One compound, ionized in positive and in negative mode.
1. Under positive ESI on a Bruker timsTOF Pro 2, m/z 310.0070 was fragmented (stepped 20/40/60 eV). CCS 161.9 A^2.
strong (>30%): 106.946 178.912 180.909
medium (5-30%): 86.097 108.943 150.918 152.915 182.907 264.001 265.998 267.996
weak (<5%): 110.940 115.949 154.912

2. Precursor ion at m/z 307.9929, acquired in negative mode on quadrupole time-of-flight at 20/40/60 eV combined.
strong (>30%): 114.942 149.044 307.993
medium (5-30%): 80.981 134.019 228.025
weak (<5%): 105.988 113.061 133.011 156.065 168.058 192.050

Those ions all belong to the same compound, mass 308.9997 from 310.0070 as [M+H]+, 309.0002 from 307.9929 as [M-H]-.
1. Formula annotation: C11H13Cl2NO3S
2. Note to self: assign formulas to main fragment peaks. from the [M+H]+ precursor, 264.001 C10H12Cl2NOS+; 178.912 C5HCl2OS+; 150.918 C4HCl2S+; 86.097 C5H12N+
3. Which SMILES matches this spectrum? CCCC(C)(NC(=O)c1cc(Cl)sc1Cl)C(=O)O
